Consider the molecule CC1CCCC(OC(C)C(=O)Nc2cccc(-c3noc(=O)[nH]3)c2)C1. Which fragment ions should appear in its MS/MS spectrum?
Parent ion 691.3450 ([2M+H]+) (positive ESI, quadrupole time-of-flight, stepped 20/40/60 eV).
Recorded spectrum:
346.177  447 = C18H24N3O4+ / 250.083  999 = C11H12N3O4+ / 232.073  103 = C11H10N3O3+ / 206.094  95 = C10H12N3O2+ / 204.078  104 = C10H10N3O2+
188.083  37 = C10H10N3O+ / 178.062  124 = C8H8N3O2+ / 160.088  42 / 134.072  61 = C7H8N3+ / 97.102  43 = C7H13+
